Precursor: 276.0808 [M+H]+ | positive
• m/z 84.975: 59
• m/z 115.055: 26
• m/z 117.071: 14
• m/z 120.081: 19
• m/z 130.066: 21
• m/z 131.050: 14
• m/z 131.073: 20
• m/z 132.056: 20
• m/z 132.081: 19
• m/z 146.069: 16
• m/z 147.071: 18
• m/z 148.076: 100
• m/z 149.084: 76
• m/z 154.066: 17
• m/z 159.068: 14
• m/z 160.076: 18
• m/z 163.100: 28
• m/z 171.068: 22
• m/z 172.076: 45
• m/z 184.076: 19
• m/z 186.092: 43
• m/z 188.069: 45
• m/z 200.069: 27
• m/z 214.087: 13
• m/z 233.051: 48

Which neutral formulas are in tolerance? C13H13N3O2S (+2.5 ppm), C10H12ClF2N5 (-5.1 ppm), C15H11F2NO2 (-8.2 ppm), C9H19ClFNO3S (-8.3 ppm), C14H14NO3P (+8.7 ppm); 34 CHNOPSFCl formulas within 10 ppm
Deduce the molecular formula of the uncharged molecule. C13H13N3O2S
Assign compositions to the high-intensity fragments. 172.076 C11H10NO+, 163.100 C10H13NO+, 149.084 C9H11NO+, 148.076 C9H10NO+, 115.055 C9H7+
Give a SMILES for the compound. c1cc(OC)c(NC(=O)c2csnn2)c2c1CCC2
Instrument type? Bruker timsTOF Pro 2
Energy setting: 40 eV
CCS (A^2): 159.0
